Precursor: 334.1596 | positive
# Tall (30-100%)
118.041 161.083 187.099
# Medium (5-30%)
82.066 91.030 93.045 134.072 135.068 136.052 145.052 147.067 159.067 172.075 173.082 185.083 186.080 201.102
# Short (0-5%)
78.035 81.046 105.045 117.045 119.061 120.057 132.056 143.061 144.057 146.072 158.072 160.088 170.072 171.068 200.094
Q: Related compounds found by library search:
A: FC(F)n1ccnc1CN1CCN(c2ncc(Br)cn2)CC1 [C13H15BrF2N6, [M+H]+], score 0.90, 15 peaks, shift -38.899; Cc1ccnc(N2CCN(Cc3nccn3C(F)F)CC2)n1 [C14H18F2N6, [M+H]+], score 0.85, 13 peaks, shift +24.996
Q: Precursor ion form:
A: [M+H]+
Q: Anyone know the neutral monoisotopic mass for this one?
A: 333.1514
Q: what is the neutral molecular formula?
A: C15H17F2N7
Q: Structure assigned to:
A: 2-(4-{[1-(difluoromethyl)-1H-imidazol-2-yl]methyl}piperazin-1-yl)-6-methylpyrimidine-4-carbonitrile
Q: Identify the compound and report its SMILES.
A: Cc1cc(C#N)nc(N2CCN(Cc3nccn3C(F)F)CC2)n1
Q: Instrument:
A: Bruker timsTOF Pro 2
Q: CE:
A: 60 eV
